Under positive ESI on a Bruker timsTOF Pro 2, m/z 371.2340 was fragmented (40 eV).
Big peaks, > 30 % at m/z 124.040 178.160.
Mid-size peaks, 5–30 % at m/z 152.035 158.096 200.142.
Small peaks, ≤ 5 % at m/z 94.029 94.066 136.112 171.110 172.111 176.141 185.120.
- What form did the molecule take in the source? [M+H]+
- Elemental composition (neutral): C22H30N2O3
- Annotation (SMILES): CC(C)Oc1ncccc1OCC(=O)Nc1c(C(C)C)cccc1C(C)C
